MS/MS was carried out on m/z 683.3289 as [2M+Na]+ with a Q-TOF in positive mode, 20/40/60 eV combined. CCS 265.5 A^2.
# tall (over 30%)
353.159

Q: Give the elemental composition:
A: C17H22N4O3
Q: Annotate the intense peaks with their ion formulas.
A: 353.159 C17H22N4NaO3+
